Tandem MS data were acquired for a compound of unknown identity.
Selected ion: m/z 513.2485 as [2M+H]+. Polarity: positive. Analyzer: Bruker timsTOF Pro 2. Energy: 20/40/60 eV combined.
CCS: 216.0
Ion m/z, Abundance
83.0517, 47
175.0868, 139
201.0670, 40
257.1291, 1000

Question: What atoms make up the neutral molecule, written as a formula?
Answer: C15H16N2O2
Question: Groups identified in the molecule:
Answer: amide, benzene ring, pyridine
Question: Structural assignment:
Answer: c1ccc2c(=O)n(C)ccc2c1NC(=O)C1CC1C
Question: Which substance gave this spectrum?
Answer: 2-methyl-N-(2-methyl-1-oxo-1,2-dihydroisoquinolin-5-yl)cyclopropane-1-carboxamide
